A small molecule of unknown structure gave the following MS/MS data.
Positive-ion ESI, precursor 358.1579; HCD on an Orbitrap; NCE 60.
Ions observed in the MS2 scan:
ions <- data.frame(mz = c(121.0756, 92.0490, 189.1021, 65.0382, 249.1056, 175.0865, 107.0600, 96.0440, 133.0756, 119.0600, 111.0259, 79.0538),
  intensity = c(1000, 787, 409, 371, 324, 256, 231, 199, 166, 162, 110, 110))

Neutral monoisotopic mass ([M+H]+): 358.1579 - 1.0073 = 357.1506 Da
Mass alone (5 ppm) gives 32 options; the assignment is C19H23N3O2S, error -1.3 ppm, RDBE 10.
So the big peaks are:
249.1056 C13H17N2OS+, loss of C6H7NO
189.1021 C11H13N2O+, loss of C8H11NOS
175.0865 C10H11N2O+, loss of C9H13NOS
121.0756 C7H9N2+, loss of C12H15NO2S
107.0600 C6H7N2+, loss of C13H17NO2S
92.0490 C6H6N+, loss of C13H18N2O2S
65.0382 C5H5+, loss of C14H19N3O2S
Structure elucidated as O=S1(=Nc2ccccc2)CCC2(CC1)CN(c1ccccn1)CCO2; its formula is C19H23N3O2S.
